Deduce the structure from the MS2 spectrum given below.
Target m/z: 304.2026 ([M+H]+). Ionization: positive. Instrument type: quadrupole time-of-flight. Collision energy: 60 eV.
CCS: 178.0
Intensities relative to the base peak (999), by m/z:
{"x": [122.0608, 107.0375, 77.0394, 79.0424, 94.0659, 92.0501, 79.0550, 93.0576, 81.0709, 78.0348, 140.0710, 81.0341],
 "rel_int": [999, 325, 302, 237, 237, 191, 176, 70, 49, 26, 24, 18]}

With [M+H]+ as the ion type, we get M = 304.2026 - 1.0073 = 303.1953.
With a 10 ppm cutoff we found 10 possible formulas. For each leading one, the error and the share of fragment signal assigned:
C10H25N9S -0.1 ppm, 88%
C17H25N3O2 +2.1 ppm, 100%
C10H22FN9O +7.2 ppm, 100%
Fragment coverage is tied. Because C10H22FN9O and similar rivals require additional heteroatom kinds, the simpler C17H25N3O2 is chosen (+2.1 ppm; RDBE 7).
Candidate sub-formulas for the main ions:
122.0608 C7H8NO+, loss of C10H18N2O
107.0375 C6H5NO+, loss of C11H21N2O
94.0659 C6H8N+, loss of C11H18N2O2
93.0576 C6H7N+, loss of C11H19N2O2
92.0501 C6H6N+, loss of C11H20N2O2
81.0709 C6H9+, loss of C11H17N3O2
79.0550 C6H7+, loss of C11H19N3O2
79.0424 C5H5N+, loss of C12H21N2O2
77.0394 C6H5+, loss of C11H21N3O2
What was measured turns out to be COc1cccc(CNC(=O)NC2CC2C2CCCCC2)n1, i.e. C17H25N3O2.
